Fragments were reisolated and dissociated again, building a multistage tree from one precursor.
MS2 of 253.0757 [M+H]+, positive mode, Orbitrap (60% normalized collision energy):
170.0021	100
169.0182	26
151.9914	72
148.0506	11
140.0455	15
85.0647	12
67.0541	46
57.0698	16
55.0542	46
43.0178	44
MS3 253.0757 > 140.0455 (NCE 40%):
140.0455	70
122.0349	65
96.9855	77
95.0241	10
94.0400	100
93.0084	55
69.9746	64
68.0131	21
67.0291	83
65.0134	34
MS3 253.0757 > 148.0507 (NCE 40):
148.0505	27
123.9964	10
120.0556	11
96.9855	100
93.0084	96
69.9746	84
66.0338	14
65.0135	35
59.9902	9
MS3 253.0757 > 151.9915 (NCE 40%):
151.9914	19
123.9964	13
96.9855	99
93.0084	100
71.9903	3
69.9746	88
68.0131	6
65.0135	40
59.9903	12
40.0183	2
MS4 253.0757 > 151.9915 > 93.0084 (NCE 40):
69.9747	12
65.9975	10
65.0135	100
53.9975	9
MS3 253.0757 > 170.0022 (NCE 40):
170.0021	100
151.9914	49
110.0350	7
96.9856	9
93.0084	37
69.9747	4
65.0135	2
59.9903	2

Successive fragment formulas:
C10H13N4O2S+ -(C5H11NO)-> C5H2N3OS+ -(CHNS)-> C4HN2O+
What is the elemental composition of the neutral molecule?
C10H12N4O2S
Inferred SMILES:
O=c1[nH]c(=S)n(CC2CCCO2)c2nc[nH]c12
